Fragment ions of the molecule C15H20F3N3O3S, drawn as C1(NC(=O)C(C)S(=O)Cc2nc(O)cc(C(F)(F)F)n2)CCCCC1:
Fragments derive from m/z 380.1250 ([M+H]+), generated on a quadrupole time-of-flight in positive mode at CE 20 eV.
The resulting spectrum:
154.123 1.00; 155.131 0.65; 156.138 0.35; 172.134 0.95; 186.095 0.30; 192.039 0.18;
202.090 0.58; 209.000 0.26; 224.994 0.25; 280.037 0.33; 362.115 0.39; 380.126 0.48
CCS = 180.6
